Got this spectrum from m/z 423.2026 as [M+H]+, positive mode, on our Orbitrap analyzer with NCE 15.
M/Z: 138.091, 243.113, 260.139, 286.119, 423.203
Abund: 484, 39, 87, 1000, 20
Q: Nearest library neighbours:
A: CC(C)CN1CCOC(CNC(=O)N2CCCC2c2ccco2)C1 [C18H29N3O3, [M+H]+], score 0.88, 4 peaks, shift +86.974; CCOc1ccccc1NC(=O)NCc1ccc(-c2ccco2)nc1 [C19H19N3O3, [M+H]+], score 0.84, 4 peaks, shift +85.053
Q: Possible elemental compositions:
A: C23H26N4O4 (-0.2 ppm), C16H31F4N2O4P (-1.0 ppm), C25H33Cl2F (+2.3 ppm), C13H27FN10O3S (-4.5 ppm); 64 CHNOPSFCl formulas within 5 ppm
Q: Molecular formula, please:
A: C23H26N4O4
Q: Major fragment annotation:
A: 286.119 C15H16N3O3+, 260.139 C14H18N3O2+, 138.091 C8H12NO+
Q: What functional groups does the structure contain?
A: methoxy; urea; benzene ring
Q: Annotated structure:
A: CCOc1ccc(-c2ccc(=O)n(CCNC(=O)Nc3cc(C)ccc3OC)n2)cc1
